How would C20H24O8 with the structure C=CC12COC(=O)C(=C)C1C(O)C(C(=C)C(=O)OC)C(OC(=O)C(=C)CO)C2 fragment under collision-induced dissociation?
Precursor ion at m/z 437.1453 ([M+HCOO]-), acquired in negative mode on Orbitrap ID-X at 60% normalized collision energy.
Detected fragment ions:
- intense, above 30% of base peak: 44.9978 [CHO2-] 69.0342 [C4H5O-]
- moderate, 5-30%: 59.0135 [C2H3O2-] 113.0241 [C5H5O3-] 131.0346 131.0862 [C10H11-]
- faint, below 5%: 57.0342 [C3H5O-] 101.0240 [C4H5O3-] 205.1589 [C14H21O-]
